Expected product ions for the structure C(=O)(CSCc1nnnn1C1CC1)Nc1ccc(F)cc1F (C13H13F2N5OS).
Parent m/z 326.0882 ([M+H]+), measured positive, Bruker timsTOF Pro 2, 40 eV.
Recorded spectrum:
moz=86.007 | height=23; moz=88.023 | height=4 | id=C3H6NS+; moz=95.030 | height=4; moz=112.022 | height=3; moz=113.018 | height=4; moz=130.047 | height=10 | id=C6H6F2N+; moz=140.030 | height=4 | id=C7H4F2N+; moz=142.047 | height=100 | id=C7H6F2N+; moz=216.030 | height=2
CCS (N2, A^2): 173.0
